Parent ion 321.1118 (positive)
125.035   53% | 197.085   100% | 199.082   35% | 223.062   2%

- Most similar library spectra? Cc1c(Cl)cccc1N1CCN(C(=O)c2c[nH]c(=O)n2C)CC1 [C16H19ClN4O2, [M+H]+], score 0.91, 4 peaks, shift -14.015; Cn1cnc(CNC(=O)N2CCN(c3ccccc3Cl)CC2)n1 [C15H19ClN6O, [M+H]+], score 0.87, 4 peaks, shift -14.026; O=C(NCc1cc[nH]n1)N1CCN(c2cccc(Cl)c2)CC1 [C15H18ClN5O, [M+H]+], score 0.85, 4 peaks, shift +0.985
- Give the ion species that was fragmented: [M+H]+
- Formulas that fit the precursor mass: C15H17ClN4O2 (+1.6 ppm), C9H18F2N2O8 (+4.4 ppm), C18H15F3O2 (+6.6 ppm), C16H12N6O2 (+7.3 ppm); 69 CHNOPSFCl formulas within 10 ppm
- Which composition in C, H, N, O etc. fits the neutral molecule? C15H17ClN4O2
- Exercise: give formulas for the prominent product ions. 197.085 C10H14ClN2+, 125.035 C5H5N2O2+
- Connectivity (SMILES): C1CN(C(=O)Nc2cc(C)on2)CCN1c1cccc(Cl)c1
- Instrument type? Bruker timsTOF Pro 2
- CE: 20 eV
- CCS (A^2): 170.3
